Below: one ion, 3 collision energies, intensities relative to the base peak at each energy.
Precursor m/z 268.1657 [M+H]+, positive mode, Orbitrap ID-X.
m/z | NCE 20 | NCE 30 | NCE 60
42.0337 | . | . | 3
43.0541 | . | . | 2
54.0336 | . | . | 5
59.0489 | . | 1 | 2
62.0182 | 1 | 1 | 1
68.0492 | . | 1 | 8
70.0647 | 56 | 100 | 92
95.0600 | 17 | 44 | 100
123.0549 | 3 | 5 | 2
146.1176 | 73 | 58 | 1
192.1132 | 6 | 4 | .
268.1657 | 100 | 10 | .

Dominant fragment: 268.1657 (C13H22N3O3+) at low energy, 95.0600 (C5H7N2+) at high energy.
Which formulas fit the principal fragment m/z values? 146.1176 C7H16NO2+, 95.0600 C5H7N2+, 70.0647 C4H8N+. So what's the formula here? C13H21N3O3. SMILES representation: COCCOC1CCN(C(=O)Cc2cnn(C)c2)C1.
